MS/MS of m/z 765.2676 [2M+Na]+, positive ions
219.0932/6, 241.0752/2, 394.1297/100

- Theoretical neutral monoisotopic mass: 371.1394
- Elemental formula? C18H18FN5O3
- Connectivity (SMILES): O=C(NC1CC1)c1noc(C2CCCN2Cc2nc3cc(F)ccc3o2)n1
- Instrument: Bruker timsTOF Pro 2
- Collision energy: 40 eV
- Collision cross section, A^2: 253.8
